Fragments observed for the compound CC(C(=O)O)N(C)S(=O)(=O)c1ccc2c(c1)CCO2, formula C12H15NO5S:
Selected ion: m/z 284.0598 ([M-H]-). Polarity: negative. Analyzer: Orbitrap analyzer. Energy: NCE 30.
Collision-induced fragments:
strong (>30%): 183.011 [C8H7O3S-]
medium (5-30%): 212.038 [C9H10NO3S-] 119.050 [C8H7O-]
weak (<5%): 63.962 [O2S-]
